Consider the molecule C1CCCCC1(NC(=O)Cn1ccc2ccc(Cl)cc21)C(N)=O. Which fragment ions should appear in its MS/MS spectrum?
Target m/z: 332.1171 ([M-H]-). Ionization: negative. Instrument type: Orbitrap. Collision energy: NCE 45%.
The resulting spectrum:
mz 314.1058 height 16.6
mz 190.0058 height 27.3
mz 167.0818 height 100.0
mz 150.0108 height 40.8
mz 141.1027 height 51.4
mz 124.0763 height 2.8
mz 67.0296 height 4.8
mz 41.9981 height 68.1
